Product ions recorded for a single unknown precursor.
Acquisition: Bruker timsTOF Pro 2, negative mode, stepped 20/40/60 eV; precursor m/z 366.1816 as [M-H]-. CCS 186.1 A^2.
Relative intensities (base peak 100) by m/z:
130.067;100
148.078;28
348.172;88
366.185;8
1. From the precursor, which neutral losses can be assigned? H2O (water) to 348.172
2. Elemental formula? C21H25N3O3
3. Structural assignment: CN(C)C(=O)c1cccc(CCNC(=O)NC2c3ccccc3CC2O)c1
4. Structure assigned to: 3-[2-({[(1S,2R)-2-hydroxy-2,3-dihydro-1H-inden-1-yl]carbamoyl}amino)ethyl]-N,N-dimethylbenzamide
